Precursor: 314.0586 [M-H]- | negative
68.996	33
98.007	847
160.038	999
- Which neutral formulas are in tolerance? C9H15ClF5NO3 (-0.6 ppm), C13H12F3N3OS (+1.8 ppm), C11H9N9OS (+2.5 ppm), C12H14ClF4NO2 (+3.0 ppm); 64 CHNOPSFCl formulas within 10 ppm
- Molecular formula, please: C13H12F3N3OS
- Which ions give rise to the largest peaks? 160.038 C7H5F3N-; 98.007 C4H4NS-; 68.996 CF3-
- Give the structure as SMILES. Cc1csc(CNC(=O)c2ccc(C(F)(F)F)nc2C)n1
- MS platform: Bruker timsTOF Pro 2
- Which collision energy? 40 eV
- Collision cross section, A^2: 170.1
